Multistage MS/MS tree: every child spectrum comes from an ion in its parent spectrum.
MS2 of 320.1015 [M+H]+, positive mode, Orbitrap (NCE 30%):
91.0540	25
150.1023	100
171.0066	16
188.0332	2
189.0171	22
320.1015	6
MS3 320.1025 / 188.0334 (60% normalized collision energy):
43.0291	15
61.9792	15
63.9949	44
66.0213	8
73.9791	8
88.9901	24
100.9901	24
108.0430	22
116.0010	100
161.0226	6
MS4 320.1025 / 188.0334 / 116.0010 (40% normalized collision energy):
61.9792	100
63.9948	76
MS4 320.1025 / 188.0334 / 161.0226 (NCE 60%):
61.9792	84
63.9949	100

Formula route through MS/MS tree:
C13H15ClN7O+, minus C8H8N2 gives C5H7ClN5O+, minus CHN gives C4H6ClN4O+
1. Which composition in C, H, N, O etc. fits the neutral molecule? C13H14ClN7O
2. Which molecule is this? Benzamil
3. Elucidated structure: c1(Cl)nc(C(=O)NC(N)=NCc2ccccc2)c(N)nc1N
